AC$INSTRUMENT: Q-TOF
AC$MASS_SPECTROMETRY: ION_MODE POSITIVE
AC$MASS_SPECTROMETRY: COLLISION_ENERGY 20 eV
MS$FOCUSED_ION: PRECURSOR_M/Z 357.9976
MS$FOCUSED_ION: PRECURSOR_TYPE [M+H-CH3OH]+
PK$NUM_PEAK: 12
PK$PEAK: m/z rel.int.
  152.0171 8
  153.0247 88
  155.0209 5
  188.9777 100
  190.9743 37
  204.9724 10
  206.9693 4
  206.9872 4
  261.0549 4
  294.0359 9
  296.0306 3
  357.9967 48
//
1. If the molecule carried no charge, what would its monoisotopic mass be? 389.0158
2. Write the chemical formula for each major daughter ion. 206.9872 C7H8ClO3S+, 204.9724 C7H6ClO3S+, 188.9777 C7H6ClO2S+, 153.0247 C7H7NOS+, 152.0171 C7H6NOS+
3. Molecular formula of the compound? C15H16ClNO5S2
4. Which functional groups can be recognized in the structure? ester; methoxy; sulfonamide; benzene ring; thiophene; aryl chloride
5. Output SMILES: s1c(C)c(C)c(C(=O)OC)c1NS(=O)(=O)c1ccc(OC)c(Cl)c1
